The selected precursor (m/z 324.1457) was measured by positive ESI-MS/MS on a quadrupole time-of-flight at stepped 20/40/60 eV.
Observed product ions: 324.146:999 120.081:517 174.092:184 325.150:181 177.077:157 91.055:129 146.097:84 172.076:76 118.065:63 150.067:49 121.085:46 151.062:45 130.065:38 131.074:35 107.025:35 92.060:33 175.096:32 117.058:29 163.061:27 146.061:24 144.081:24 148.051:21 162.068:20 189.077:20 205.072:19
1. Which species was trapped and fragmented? [M+H]+
2. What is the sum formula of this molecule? C17H17N5O2
3. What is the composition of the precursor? C17H18N5O2+
4. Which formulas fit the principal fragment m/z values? 177.077 C8H9N4O+, 174.092 C11H12NO+, 120.081 C8H10N+
5. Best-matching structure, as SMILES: Cc1ccc(N2CCC(Nc3ncnc4onc(C)c34)C2=O)cc1
